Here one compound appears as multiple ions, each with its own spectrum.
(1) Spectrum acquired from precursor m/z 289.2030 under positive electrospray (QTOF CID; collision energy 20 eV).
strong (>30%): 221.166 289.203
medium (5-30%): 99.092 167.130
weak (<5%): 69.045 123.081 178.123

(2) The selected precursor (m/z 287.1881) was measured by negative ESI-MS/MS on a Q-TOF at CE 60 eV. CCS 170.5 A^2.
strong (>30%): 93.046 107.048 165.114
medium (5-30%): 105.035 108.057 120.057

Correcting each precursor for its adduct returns 288.1957 from 289.2030 as [M+H]+; 288.1954 from 287.1881 as [M-H]-.
FORMULA	C16H24N4O
FRAGMENTS	from the [M-H]- precursor, 165.114 C8H13N4-; 120.057 C6H6N3-; 108.057 C5H6N3-; 105.035 C7H5O-; 93.046 C5H5N2-
SMILES	CN1CCN(C(=O)CC2=CCCCC2)CC1c1ncc[nH]1
